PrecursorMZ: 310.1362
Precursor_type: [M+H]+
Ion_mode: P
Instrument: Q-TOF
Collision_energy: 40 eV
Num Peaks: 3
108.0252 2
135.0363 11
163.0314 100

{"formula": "C18H16FN3O", "precursor_ion": "C18H17FN3O+", "smiles": "O=C(c1c(F)ccc2[nH]cnc12)N1CCC(c2ccccc2)C1", "name": "5-fluoro-4-(3-phenylpyrrolidine-1-carbonyl)-1H-1,3-benzodiazole"}
